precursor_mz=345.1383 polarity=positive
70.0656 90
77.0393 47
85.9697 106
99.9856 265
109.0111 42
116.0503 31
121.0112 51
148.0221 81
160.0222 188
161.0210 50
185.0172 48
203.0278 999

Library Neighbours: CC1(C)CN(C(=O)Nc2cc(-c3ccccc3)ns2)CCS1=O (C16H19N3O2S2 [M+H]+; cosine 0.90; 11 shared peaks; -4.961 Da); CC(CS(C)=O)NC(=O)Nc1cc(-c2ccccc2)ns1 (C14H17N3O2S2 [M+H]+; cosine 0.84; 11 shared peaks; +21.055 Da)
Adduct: [M+H]+
Candidate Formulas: C17H20N4O2S (+0.9 ppm), C9H18F6N4O3 (+7.9 ppm), C21H22ClFO (-9.6 ppm); 72 CHNOPSFCl formulas within 10 ppm
Formula: C17H20N4O2S
Fragments: 203.0278 C10H7N2OS+, 185.0172 C10H5N2S+, 160.0222 C9H6NS+, 77.0393 C6H5+, 70.0656 C4H8N+
Diagnostic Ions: 77.0393 = phenyl; 70.0656 = pyrrolinium (proline/pyrrolidine immonium)
Smiles: CN(C)C(=O)C1CCCN1C(=O)Nc1cc(-c2ccccc2)ns1
Instrument: Bruker timsTOF Pro 2
Collision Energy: 60 eV
Ccs: 184.1
